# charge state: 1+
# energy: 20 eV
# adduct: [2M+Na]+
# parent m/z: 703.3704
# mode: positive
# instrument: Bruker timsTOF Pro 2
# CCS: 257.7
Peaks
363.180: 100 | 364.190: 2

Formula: C19H24N4O2
Fragments: 363.180 C19H24N4NaO2+
